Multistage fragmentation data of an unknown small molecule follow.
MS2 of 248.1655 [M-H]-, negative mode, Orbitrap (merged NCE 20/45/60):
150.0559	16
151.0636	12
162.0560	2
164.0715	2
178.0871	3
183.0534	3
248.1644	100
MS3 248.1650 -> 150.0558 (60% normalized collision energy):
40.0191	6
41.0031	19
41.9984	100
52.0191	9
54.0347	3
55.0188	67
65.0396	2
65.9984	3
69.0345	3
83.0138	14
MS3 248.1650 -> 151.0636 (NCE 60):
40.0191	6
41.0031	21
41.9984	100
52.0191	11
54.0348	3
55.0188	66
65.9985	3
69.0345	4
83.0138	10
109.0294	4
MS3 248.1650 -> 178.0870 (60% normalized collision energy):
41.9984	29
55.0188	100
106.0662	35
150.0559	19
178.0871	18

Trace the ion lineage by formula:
C15H22NO2- -(C7H14)-> C8H8NO2-
C15H22NO2- -(C7H13)-> C8H9NO2-
C15H22NO2- -(C5H10)-> C10H12NO2-
1. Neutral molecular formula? C15H23NO2
2. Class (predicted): Methylpyridines
3. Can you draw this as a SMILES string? CCCCc1c(CC=C(C)C)[nH]c(O)c(C)c1=O
